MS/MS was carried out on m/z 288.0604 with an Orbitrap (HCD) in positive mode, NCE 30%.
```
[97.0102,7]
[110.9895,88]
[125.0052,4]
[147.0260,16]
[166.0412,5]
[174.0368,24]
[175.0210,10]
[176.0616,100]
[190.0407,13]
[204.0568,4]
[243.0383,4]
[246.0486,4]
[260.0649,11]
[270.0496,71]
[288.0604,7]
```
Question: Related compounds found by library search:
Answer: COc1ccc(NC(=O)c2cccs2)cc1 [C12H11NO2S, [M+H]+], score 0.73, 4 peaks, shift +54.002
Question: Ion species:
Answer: [M+H-H2O]+
Question: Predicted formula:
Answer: C14H12FN3O2S
Question: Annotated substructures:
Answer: alcohol; furan; thiophene; pyrimidine; aryl fluoride
Question: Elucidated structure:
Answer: OC(CNc1ncc(F)cn1)c1ccc(-c2cccs2)o1
